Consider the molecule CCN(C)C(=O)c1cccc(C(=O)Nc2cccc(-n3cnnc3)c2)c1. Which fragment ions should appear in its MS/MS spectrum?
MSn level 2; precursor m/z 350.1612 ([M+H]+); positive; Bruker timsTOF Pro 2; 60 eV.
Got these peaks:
76.031 , 300 C6H4+ | 104.026 , 469 | 105.033 , 268 C7H5O+ | 133.029 , 684 C8H5O2+ |
133.064 , 224 C9H9O+ | 147.068 , 248 | 155.061 , 250 C10H7N2+ | 166.066 , 252 C12H8N+ |
170.061 , 224 C11H8NO+ | 190.066 , 361 C14H8N+ | 191.064 , 381 | 210.067 , 535 |
216.064 , 319 | 237.078 , 793 | 243.068 , 1000 C15H7N4+ | 261.078 , 435 C15H9N4O+
